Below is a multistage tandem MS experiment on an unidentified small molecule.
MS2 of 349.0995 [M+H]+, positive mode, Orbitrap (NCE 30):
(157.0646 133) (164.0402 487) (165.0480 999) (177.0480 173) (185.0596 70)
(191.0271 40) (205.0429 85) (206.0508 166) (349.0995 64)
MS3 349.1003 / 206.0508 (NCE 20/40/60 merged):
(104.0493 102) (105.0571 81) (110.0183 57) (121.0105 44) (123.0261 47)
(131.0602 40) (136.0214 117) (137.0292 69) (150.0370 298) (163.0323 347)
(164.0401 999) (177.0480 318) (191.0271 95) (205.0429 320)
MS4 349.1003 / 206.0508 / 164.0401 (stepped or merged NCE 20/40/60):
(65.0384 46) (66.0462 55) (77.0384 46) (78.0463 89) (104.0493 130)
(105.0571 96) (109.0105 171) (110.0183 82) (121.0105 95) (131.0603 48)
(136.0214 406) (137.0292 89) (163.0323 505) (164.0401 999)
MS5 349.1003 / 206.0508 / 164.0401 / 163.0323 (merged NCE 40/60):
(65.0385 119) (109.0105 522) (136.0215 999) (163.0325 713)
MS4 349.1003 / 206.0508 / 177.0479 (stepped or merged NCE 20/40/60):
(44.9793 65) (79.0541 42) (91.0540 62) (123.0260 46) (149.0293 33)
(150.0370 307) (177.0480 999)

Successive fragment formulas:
C20H17N2O2S+, minus C10H7O gives C10H10N2OS+, minus C2H2O gives C8H8N2S+, minus H gives C8H7N2S+
C20H17N2O2S+, minus C10H7O gives C10H10N2OS+, minus CHO gives C9H9N2S+
Formula	C20H16N2O2S
Smiles	Cc1ccc2nc(NC(=O)COc3cccc4ccccc34)sc2c1
Name	N-(6-methyl-1,3-benzothiazol-2-yl)-2-(1-naphthyloxy)acetamide
